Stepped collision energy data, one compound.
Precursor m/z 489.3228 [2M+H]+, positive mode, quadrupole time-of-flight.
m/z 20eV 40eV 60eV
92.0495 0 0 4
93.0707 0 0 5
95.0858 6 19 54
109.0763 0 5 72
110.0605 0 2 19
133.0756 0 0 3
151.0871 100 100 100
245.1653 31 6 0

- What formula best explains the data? C15H20N2O
- Deduced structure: CC(=O)Nc1cccc(NC2CCCC3CC32)c1
